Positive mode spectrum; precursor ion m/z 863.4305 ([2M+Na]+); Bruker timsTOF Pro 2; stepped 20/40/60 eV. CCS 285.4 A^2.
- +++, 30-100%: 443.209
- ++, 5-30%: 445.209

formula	C21H32N4O3S
smiles	CNS(=O)(=O)c1ccccc1N1CCN(C(=O)NCCC2CC3CCC2C3)CC1
name	N-(2-{bicyclo[2.2.1]heptan-2-yl}ethyl)-4-[2-(methylsulfamoyl)phenyl]piperazine-1-carboxamide
